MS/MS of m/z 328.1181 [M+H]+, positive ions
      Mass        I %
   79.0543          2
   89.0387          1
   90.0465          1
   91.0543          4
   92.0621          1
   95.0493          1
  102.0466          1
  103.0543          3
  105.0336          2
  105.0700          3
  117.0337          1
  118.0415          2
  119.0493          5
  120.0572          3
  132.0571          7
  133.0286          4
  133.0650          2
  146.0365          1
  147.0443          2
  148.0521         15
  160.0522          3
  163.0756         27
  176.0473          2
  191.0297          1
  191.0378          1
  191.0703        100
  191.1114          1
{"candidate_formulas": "C9H19FN5O5P (+0.1 ppm), C18H17NO5 (+0.5 ppm), C16H19F2NO2S (+1.1 ppm), C10H21N3O7S (+2.5 ppm); 23 CHNOPSFCl formulas within 5 ppm", "formula": "C18H17NO5", "fragments": "191.0703 C11H11O3+, 163.0756 C10H11O2+, 148.0521 C9H8O2+, 132.0571 C9H8O+, 119.0493 C8H7O+", "diagnostic_ions": "147.0443 = coumaroyl acylium; 91.0543 = benzyl/tropylium", "groups": "carboxylic acid, amide, methoxy, benzene ring", "smiles": "COc1ccc(C=CC(=O)Nc2ccccc2C(=O)O)cc1OC", "name": "tranilast", "instrument": "Orbitrap ID-X", "collision_energy": "merged NCE 15/20/60"}
